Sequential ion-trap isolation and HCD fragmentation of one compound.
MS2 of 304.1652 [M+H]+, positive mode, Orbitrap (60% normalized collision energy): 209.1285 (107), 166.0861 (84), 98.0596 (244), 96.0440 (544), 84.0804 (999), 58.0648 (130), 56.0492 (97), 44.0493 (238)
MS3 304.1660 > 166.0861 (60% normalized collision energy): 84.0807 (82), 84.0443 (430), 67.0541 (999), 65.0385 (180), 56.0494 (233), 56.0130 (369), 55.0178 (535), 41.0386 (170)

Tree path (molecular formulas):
C16H22N3O3+ -(C7H10N2O)-> C9H12NO2+
What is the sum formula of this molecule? C16H21N3O3. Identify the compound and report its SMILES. CN1CC(C(=O)N2CCC(Oc3ccccn3)CC2)CC1=O.
